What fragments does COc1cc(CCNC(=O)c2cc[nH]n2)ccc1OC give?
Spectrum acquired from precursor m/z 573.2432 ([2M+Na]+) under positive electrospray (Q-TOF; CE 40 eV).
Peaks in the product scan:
298.117 (100, C14H17N3NaO3+)
Collision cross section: 223.1
